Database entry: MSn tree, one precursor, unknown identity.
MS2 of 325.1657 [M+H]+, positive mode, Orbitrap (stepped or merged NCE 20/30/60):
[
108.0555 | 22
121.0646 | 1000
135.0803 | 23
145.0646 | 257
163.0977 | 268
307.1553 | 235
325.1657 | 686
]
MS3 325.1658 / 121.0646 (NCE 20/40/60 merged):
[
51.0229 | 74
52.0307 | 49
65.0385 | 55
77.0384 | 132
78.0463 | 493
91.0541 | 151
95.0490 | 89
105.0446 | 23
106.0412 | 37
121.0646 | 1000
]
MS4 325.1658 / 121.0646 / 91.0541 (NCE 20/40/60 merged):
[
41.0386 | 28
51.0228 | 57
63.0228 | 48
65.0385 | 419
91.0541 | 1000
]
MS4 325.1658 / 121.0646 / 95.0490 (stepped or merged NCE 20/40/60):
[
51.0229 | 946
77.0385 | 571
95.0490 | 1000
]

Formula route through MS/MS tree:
C18H21N4O2+, minus C10H12N4O gives C8H9O+, minus CH2O gives C7H7+
C18H21N4O2+, minus C10H12N4O gives C8H9O+, minus C2H2 gives C6H7O+
Question: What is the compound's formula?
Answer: C18H20N4O2
Question: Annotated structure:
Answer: CCc1nc2c(NC(=O)CCc3ccc(OC)cc3)cccn2n1
Question: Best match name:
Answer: N-{2-ETHYL-[1,2,4]TRIAZOLO[1,5-A]PYRIDIN-8-YL}-3-(4-METHOXYPHENYL)PROPANAMIDE
